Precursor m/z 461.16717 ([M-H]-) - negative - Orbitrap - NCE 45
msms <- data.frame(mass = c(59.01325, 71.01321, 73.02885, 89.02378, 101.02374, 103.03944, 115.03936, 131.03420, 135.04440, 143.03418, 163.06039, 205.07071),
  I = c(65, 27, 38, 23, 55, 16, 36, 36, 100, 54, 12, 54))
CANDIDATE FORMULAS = C23H33Cl2FO4 (+1.0 ppm), C20H30O12 (+1.6 ppm), C21H38Cl2F2S2 (-3.4 ppm); 132 CHNOPSFCl formulas within 5 ppm
FORMULA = C20H30O12
CLASS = Organic oxygen compounds / Organooxygen compounds
GROUPS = phenol; alcohol; glycoside; benzene ring
SMILES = CC1OC(OCC2OC(OCCc3ccc(O)c(O)c3)C(O)C(O)C2O)C(O)C(O)C1O
NAME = Forsythoside E
MAIN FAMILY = Oleaceae
